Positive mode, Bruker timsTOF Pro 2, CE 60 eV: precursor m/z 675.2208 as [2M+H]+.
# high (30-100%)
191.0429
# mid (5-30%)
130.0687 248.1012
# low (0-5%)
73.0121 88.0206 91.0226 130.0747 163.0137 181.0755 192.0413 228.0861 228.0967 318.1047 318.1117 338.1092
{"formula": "C13H18F3N3O2S", "fragments": "191.0429 C7H6F3N2O+; 130.0687 C6H12NS+", "smiles": "FC(F)(F)c1nn(CC)cc1C(=O)N1CC(C)S(=O)C(C)C1"}
